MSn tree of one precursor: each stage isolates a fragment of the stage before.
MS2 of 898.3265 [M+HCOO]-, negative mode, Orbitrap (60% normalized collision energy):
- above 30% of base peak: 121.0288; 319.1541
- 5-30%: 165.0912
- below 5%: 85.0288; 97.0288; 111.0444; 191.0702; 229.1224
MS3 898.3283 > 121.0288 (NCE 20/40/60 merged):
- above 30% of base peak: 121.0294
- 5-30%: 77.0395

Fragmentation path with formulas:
C48H52NO16- -(C41H47NO14)-> C7H5O2-
Candidate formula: C47H51NO14
Structure, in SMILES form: CC(=O)OC1C(=O)C2(C)C(O)CC3OCC3(OC(C)=O)C2C(OC(=O)c2ccccc2)C2(O)CC(OC(=O)C(O)C(NC(=O)c3ccccc3)c3ccccc3)C(C)=C1C2(C)C
Predominant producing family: Taxaceae
